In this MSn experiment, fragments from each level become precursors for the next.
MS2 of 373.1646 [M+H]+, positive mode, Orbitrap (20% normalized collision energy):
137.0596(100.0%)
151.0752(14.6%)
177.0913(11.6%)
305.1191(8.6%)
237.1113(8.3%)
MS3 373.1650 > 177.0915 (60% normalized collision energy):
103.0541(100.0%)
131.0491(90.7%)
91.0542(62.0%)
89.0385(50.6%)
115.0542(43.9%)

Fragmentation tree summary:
C21H25O6+ -(C10H12O4)-> C11H13O2+
Question: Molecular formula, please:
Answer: C21H24O6
Question: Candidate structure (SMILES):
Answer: COc1cc(CC2C(=O)OCC2Cc2ccc(OC)c(OC)c2)ccc1O
Question: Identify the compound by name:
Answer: Arctigenin
